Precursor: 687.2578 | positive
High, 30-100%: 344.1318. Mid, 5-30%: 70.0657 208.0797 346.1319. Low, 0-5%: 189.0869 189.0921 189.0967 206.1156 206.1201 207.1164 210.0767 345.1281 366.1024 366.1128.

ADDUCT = [2M+H]+
NEUTRAL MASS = 343.1242
FORMULA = C19H21NO3S
FRAGMENTS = 344.1318 C19H22NO3S+; 208.0797 C11H14NOS+; 70.0657 C4H8N+
SMILES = c1(CCC(=O)N2CCCC2c2cccc3c2OCCO3)ccsc1
INSTRUMENT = Bruker timsTOF Pro 2
COLLISION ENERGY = 40 eV
CCS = 252.6
